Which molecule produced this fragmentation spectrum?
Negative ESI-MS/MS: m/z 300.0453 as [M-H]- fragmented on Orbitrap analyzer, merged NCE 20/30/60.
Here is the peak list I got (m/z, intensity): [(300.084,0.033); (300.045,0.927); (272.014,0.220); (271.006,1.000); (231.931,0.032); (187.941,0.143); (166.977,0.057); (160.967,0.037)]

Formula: C13H16ClNO3S
Smiles: CCOc1cc(C(=S)N2CCOCC2)cc(Cl)c1O
Name: 2-chloro-6-ethoxy-4-(4-morpholinylcarbothioyl)phenol
